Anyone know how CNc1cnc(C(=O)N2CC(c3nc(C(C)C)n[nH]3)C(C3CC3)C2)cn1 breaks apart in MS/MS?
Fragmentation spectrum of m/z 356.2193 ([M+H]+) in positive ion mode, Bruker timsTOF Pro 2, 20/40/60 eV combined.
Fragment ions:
66.0218 (3, C3H2N2+), 81.0451 (50, C4H5N2+), 108.0560 (31, C5H6N3+), 136.0509 (69, C6H6N3O+), 192.1499 (9, C11H18N3+), 221.1764 (19, C12H21N4+), 356.2199 (100, C18H26N7O+)
